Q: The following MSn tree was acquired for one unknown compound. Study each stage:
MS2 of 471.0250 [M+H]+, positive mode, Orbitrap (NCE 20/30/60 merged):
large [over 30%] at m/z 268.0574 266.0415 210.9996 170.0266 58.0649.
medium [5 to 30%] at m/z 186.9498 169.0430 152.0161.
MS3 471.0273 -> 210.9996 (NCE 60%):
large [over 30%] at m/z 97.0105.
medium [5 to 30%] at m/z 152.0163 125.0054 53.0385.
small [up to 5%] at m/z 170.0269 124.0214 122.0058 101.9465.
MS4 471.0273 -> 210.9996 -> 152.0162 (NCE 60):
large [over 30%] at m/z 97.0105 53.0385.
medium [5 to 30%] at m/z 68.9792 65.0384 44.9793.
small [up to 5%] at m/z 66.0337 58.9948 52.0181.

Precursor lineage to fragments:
C16H20BrN6O2S2+ -(C8H13BrN4O)-> C8H7N2OS2+ -(CHNS)-> C7H6NOS+
formula: C16H19BrN6O2S2
smiles: CCN1CCc2c(sc(NC(=S)NC(=O)c3c(Br)cnn3C)c2C(N)=O)C1
